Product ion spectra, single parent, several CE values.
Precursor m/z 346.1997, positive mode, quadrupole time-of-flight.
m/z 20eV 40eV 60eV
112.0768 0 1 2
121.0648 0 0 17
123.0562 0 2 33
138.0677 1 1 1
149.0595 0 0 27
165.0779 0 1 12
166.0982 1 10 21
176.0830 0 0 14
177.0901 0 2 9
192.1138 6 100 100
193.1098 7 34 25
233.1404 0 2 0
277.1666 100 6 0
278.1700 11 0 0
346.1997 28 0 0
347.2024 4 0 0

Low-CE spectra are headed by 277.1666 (C14H21N4O2+); high-CE spectra are headed by 192.1138 (C10H14N3O+).
1. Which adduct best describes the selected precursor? [M+H]+
2. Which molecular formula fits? C16H23N7O2
3. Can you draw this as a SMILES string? COc1cc(C)nc(N2CCN(C(=O)CCCn3cncn3)CC2)n1
